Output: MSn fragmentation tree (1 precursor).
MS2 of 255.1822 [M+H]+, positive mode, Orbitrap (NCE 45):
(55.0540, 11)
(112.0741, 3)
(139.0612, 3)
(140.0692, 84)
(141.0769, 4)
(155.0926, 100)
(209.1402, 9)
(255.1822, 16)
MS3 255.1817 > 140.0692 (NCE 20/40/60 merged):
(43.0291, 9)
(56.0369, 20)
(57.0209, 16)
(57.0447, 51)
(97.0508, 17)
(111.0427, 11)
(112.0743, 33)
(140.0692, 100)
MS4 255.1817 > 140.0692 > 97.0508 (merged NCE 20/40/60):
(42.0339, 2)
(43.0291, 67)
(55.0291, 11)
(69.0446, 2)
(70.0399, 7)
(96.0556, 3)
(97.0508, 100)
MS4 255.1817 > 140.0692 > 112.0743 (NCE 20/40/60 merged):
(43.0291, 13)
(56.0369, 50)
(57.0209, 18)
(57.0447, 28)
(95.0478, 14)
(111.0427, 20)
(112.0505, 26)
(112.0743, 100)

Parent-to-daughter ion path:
C12H23N4O2+ -(C7H15O)-> C5H8N4O+ -(C2H3O)-> C3H5N4+
C12H23N4O2+ -(C7H15O)-> C5H8N4O+ -(CO)-> C4H8N4+
- Write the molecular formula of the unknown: C12H22N4O2
- Predicted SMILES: CCCCC(CO)Nc1nc(NC)ncc1OC
- Name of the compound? Interferon receptor agonist
